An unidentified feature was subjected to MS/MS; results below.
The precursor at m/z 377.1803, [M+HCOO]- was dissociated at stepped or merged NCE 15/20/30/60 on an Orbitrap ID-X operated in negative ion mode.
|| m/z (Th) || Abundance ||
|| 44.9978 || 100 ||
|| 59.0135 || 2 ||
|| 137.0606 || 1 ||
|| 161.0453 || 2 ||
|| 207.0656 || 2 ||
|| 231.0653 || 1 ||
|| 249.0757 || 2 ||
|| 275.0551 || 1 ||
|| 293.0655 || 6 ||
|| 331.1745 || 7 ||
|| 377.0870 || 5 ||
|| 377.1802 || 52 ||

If [M+HCOO]- is correct, the neutral compound is 377.1803 - 44.9982 = 332.1821 Da.
15 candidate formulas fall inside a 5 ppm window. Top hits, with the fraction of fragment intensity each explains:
C15H23F3N4O -0.9 ppm, 90%
C10H21FN10O2 -3.6 ppm, 91%
C16H28O7 -4.2 ppm, 90%
C12H24F4N4O2 -4.3 ppm, 89%
Tie-break: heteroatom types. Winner C16H28O7 (-4.2 ppm, RDBE 3); runner-up C10H21FN10O2 needs more element kinds.
Interpreting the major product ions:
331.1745 C16H27O7-, loss of formic acid from the adduct (CH2O2)
44.9978 CHO2-, loss of C16H28O7
Ontology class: Organooxygen compounds
It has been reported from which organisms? Atractylodes lancea, Atractylodes japonica, Salvia officinalis, Salvia bucharica
Thus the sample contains (1R,4S,6R)-1,3,3-Trimethyl-2-oxabicyclo[2.2.2]oct-6-yl beta-D-glucopyranoside (C16H28O7), drawn as CC1(C)OC2(C)CCC1CC2OC1OC(CO)C(O)C(O)C1O.
